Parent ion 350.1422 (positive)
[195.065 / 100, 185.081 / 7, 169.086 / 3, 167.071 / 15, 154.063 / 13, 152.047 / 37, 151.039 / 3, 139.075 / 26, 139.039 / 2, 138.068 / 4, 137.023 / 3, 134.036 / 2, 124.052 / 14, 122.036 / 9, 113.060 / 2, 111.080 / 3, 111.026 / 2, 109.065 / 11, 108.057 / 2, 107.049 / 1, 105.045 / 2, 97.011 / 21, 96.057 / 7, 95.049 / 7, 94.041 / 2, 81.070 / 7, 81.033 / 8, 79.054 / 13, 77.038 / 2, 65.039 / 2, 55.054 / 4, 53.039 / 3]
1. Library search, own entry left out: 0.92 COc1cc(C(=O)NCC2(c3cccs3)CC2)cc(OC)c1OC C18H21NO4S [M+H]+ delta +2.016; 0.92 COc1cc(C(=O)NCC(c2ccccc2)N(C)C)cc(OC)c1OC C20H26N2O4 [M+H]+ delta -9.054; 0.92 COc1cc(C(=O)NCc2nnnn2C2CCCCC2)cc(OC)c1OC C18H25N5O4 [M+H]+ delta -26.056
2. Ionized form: [M+H]+
3. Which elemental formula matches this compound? C18H23NO4S
4. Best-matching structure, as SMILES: COc1cc(C(=O)NCC(C)(C)c2ccsc2)cc(OC)c1OC
5. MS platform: Orbitrap ID-X
6. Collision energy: NCE 60%
